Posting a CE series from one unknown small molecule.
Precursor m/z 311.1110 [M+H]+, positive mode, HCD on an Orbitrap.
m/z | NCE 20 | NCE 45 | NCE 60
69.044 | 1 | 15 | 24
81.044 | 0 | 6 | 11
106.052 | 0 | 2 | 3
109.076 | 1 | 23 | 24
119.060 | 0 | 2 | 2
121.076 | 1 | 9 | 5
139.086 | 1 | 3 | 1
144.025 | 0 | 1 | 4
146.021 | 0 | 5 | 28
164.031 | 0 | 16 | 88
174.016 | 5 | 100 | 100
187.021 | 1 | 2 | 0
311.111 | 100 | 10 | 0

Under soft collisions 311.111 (C14H14F3N4O+) leads; under hard collisions 174.016 (C7H3F3NO+) leads.
fragments	174.016 C7H3F3NO+, 146.021 C6H3F3N+, 109.076 C6H9N2+, 81.044 C4H5N2+, 69.044 C3H5N2+
formula	C14H13F3N4O
smiles	O=C(c1ccc(C(F)(F)F)nc1)N1CC(Cn2ccnc2)C1
